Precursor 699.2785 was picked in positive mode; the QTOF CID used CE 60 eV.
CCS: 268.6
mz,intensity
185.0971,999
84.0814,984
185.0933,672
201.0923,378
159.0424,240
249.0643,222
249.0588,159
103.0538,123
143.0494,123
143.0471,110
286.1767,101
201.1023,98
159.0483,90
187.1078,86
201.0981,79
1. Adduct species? [2M+H]+
2. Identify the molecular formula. C18H23NO4S
3. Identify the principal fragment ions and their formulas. 249.0588 C13H13O3S+; 185.0971 C13H13O+; 143.0494 C10H7O+; 84.0814 C5H10N+
4. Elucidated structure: CCCOc1ccc2cc(S(=O)(=O)NCC3CCCO3)ccc2c1
